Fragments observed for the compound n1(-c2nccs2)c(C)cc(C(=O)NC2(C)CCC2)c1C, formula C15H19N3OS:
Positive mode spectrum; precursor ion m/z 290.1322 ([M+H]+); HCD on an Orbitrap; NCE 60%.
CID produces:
MAJOR [30-100%]: [94.065,179.064]
MODERATE [5-30%]: [41.039,69.070,86.006,138.037,164.040,177.048,205.043]
MINOR [0-5%]: [58.995,67.054,123.014,133.076,136.021,150.037,152.053,163.032,164.016]
